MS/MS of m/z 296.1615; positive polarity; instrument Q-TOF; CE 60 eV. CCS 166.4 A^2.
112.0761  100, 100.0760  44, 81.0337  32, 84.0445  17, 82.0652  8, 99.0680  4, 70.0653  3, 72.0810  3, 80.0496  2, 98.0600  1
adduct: [M+H]+
candidate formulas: C7H18F5N7 (-0.5 ppm), C15H17N7 (-1.1 ppm), C14H21N3O4 (+3.4 ppm), C12H18FN7O (-5.0 ppm), C8H22N7O3P (+6.9 ppm); 20 CHNOPSFCl formulas within 10 ppm
formula: C14H21N3O4
smiles: CC1OCCN(CC(=O)N(C)Cc2ccco2)C1C(N)=O
